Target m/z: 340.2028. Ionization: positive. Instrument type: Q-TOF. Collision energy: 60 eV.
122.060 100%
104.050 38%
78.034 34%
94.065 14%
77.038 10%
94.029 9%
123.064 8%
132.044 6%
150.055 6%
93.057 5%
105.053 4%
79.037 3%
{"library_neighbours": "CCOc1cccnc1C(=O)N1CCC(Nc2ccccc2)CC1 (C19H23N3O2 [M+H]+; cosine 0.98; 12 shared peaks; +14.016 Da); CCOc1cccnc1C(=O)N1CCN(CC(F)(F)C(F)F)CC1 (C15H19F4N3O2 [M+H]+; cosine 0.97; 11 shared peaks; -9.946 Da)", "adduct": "[M+NH4]+", "formula": "C20H22N2O2", "fragments": "150.055 C8H8NO2+, 132.044 C8H6NO+, 122.060 C7H8NO+, 104.050 C7H6N+, 94.065 C6H8N+, 94.029 C5H4NO+, 78.034 C5H4N+, 77.038 C6H5+", "diagnostic_ions": "77.038 = phenyl", "rdbe": "11", "groups": "amide; benzene ring; piperidine", "name": "1-[2-(naphthalen-1-yl)cyclopropanecarbonyl]piperidine-3-carboxamide", "smiles": "NC(=O)C1CCCN(C(=O)C2CC2c2cccc3ccccc23)C1"}
